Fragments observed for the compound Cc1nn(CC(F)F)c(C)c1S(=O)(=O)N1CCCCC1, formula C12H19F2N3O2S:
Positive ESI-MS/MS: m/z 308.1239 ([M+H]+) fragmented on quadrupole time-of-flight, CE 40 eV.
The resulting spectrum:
Intense, > 30 %: 84.0811 / 106.0468 / 109.0763 / 160.0813 / 175.0680 / 177.0839 / 223.0352 / 308.1238.
